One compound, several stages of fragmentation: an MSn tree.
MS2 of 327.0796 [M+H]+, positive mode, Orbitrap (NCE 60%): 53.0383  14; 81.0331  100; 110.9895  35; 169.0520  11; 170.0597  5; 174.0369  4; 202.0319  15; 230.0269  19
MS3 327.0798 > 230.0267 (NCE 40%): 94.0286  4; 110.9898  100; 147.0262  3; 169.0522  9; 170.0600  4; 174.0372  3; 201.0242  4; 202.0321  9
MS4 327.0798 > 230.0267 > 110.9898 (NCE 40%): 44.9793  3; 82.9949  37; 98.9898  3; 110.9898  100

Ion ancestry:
C17H15N2O3S+ -(C5H7NO)-> C12H8NO2S+ -(C7H5NO)-> C5H3OS+
Identify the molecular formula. C17H14N2O3S. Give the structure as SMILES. O=C(NCc1ccco1)c1cccc(NC(=O)c2cccs2)c1.
